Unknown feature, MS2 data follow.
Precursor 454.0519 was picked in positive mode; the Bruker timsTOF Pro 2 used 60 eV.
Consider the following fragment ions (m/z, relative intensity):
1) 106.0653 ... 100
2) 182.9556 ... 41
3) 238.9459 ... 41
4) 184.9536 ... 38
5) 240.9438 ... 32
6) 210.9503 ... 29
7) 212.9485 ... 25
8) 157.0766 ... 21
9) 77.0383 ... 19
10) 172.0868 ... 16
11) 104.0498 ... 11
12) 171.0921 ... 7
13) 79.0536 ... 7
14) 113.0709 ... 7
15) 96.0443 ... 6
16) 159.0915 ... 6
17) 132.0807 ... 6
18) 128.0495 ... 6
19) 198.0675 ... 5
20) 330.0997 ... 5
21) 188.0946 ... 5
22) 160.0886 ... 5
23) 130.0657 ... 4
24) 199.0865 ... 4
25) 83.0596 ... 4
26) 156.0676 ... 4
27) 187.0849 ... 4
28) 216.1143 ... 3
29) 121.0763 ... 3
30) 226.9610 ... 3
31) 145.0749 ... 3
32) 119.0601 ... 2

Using [M+H]+, the arithmetic 454.0519 - 1.0073 gives 453.0446 Da for M.
Allowing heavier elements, C20H16BrN5O3 fits at +2.1 ppm (RDBE 15).
Assign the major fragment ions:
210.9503 C7H4BrN2O+, loss of C13H13N3O2
182.9556 C6H4BrN2+, loss of C14H13N3O3
172.0868 C10H10N3+, loss of C10H7BrN2O3
106.0653 C7H8N+, loss of C13H9BrN4O3
77.0383 C6H5+, loss of C14H12BrN5O3; phenyl
Substructure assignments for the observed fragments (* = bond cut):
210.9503 *c1cc(Br)cc2[nH]c(=O)[nH]c12
106.0653 *CN(*)c1ccccc1
77.0383 *c1ccccc1
Annotation: O=C1CCC(c2noc(-c3cc(Br)cc4[nH]c(=O)[nH]c34)n2)CN1c1ccccc1, C20H16BrN5O3
